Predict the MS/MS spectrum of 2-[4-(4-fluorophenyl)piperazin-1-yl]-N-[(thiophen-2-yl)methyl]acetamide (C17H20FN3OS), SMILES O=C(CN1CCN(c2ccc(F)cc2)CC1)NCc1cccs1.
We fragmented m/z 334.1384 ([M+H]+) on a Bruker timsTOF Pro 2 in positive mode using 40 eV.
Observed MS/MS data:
         m/e       I(rel)
     70.0665            8
     97.0114          100
    122.0411           22
    138.0725            3
    150.0719           68
    178.0909           32
    191.0988            3
    193.1141           58
CCS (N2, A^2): 181.7
